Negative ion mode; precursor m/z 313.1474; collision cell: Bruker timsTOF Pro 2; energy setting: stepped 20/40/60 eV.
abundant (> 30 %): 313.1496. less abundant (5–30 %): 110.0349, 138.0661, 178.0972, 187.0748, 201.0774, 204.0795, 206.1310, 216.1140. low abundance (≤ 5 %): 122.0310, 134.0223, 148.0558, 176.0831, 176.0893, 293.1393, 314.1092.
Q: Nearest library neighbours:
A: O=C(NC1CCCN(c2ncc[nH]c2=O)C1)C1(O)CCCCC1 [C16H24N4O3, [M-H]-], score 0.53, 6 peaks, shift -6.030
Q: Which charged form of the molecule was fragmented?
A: [M-H]-
Q: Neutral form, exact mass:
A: 314.1554
Q: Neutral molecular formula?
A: C14H20F2N4O2
Q: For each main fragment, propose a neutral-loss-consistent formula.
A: 216.1140 C12H14N3O-; 204.0795 C10H10N3O2-; 178.0972 C9H12N3O-; 138.0661 C6H8N3O-; 110.0349 C4H4N3O-
Q: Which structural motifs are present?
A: amide; piperidine; pyrimidine
Q: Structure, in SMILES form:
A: CCOc1cc(N2CCCCC2C(=O)NCC(F)F)ncn1
